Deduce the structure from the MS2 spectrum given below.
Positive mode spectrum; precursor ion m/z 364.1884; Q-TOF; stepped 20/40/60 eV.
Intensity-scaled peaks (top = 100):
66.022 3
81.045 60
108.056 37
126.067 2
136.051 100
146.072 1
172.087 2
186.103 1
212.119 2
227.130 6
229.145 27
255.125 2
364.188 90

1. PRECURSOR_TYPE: [M+H]+
2. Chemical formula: C19H21N7O
3. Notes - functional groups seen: amide; aniline nitrogen; benzene ring; piperidine
4. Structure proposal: CNc1cnc(C(=O)N2CCC(c3nc(-c4ccccc4)n[nH]3)CC2)cn1
